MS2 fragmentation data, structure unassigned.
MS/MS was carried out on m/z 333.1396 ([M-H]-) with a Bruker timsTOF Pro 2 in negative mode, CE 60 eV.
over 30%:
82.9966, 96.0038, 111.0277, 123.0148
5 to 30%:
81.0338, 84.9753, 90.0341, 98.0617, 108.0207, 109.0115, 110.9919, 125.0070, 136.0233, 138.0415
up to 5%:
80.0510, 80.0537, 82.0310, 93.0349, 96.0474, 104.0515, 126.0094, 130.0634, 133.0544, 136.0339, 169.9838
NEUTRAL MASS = 334.1463
PRECURSOR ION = C16H21N4O2S-
FRAGMENTS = 123.0148 C6H5NS-; 111.0277 C6H7S-; 82.9966 C4H3S-
FORMULA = C16H22N4O2S
RDBE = 8
GROUPS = urea, morpholine, thiophene, pyrazole
SMILES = CC(C)n1cc(NC(=O)N2CC(C)OC(c3ccsc3)C2)cn1
